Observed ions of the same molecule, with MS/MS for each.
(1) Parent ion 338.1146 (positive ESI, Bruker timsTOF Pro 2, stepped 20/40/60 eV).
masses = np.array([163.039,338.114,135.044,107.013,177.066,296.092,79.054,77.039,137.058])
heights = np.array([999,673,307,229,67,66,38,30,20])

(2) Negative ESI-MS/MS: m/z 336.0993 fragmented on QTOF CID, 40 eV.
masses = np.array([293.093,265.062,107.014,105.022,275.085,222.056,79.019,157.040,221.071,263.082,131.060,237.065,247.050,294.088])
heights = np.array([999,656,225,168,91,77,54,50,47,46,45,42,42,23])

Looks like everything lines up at 337.1073 from 338.1146 as [M+H]+, 337.1066 from 336.0993 as [M-H]- neutral.
Question: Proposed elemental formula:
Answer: C18H15N3O4
Question: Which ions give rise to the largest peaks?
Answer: from the [M+H]+ precursor, 163.039 C9H7O3+, 135.044 C8H7O2+, 107.013 C6H3O2+, 79.054 C6H7+, 77.039 C6H5+
Question: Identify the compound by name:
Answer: N-[2-methyl-4-(1,3,4-oxadiazol-2-yl)phenyl]-2,3-dihydro-1,4-benzodioxine-6-carboxamide
Question: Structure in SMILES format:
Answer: Cc1cc(-c2nnco2)ccc1NC(=O)c1ccc2c(c1)OCCO2
